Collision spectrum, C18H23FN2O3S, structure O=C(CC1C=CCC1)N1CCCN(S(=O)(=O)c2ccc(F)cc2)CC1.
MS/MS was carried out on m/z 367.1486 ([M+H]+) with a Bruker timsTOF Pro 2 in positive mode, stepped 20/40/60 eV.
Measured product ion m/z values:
mz: [67.0544, 70.0653, 79.0546, 81.0700, 95.0295, 99.0920, 109.0654, 158.9919, 231.0610, 259.0920, 261.0895, 367.1496]
rel: [16, 3, 4, 11, 9, 15, 6, 9, 4, 95, 6, 100]
Ion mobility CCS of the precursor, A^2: 180.4
